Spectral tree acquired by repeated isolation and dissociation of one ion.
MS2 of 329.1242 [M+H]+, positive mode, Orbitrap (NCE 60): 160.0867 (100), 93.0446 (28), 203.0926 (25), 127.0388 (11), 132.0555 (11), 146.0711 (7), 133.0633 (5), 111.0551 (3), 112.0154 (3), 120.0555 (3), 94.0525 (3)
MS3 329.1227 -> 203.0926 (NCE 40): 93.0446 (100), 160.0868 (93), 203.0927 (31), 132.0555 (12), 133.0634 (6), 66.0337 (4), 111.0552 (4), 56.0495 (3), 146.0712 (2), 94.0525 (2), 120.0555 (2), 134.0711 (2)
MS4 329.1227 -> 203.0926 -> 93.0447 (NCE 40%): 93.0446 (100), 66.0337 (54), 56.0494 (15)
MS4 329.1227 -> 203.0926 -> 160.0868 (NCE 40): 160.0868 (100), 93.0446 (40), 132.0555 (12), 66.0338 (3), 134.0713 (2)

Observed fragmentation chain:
C16H17N4O4+ -(C6H6O3)-> C10H11N4O+ -(CHNO)-> C9H10N3+
Question: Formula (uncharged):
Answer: C16H16N4O4
Question: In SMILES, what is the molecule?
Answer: COc1coc(C(=O)NCCCc2nnc3ccccn23)cc1=O
